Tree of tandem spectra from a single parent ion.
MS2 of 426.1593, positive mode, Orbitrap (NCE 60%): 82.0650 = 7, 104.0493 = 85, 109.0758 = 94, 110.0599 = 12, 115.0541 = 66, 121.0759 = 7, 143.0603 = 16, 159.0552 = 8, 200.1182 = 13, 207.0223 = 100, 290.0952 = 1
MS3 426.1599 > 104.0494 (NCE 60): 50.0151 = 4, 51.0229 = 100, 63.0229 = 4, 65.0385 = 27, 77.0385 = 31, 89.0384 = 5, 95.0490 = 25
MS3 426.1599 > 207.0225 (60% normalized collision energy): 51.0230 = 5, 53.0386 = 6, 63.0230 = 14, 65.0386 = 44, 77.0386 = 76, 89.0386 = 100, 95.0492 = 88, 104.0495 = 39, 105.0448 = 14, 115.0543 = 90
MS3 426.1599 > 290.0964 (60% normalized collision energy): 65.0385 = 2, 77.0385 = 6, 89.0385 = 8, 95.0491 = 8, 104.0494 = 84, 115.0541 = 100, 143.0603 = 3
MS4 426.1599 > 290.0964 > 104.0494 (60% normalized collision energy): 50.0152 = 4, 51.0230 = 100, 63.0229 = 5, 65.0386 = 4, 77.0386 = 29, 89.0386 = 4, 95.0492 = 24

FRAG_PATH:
C21H24N5O3S+ -(C12H17N3O)-> C9H7N2O2S+
C21H24N5O3S+ -(C7H8N2O)-> C14H16N3O2S+
adduct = [M+H]+
formula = C21H23N5O3S
smiles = Cc1ccc(NC(=O)C2CCCN(S(=O)(=O)c3cnn(-c4ccccc4)c3)C2)nc1
